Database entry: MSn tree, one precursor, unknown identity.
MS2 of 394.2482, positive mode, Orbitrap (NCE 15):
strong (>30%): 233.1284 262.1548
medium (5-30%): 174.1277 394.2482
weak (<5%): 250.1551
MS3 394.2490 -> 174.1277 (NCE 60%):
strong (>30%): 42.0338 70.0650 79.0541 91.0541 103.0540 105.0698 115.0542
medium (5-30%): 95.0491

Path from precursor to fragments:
C24H32N3O2+ -(C12H16N2O2)-> C12H16N+
1. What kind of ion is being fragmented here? [M+H]+
2. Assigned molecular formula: C24H31N3O2
3. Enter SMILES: CCN(CC)C(=O)c1ccc(CNC(=O)N2CC(C)(C)C2c2ccccc2)cc1
4. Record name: N-{[4-(diethylcarbamoyl)phenyl]methyl}-3,3-dimethyl-2-phenylazetidine-1-carboxamide
